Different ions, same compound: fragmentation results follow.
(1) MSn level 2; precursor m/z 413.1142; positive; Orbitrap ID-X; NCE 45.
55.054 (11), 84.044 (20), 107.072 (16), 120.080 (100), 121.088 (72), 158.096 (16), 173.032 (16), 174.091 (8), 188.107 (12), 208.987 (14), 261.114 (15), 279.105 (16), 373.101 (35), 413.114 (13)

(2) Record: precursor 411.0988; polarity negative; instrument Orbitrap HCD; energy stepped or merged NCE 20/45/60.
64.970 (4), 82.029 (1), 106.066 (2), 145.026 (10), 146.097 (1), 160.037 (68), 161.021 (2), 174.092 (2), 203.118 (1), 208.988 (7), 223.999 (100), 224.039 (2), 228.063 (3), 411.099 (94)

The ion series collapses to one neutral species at 412.1069 from 413.1142 as [M+H]+, 412.1061 from 411.0988 as [M-H]-.
Formula: C19H19F3N2O3S
Fragments: from the [M+H]+ precursor, 373.101 C19H18FN2O3S+; 158.096 C11H12N+; 121.088 C8H11N+; 120.080 C8H10N+; 84.044 C4H6NO+
Smiles: Cc1ccc(N2CC(CNS(=O)(=O)c3cccc(C(F)(F)F)c3)CC2=O)cc1
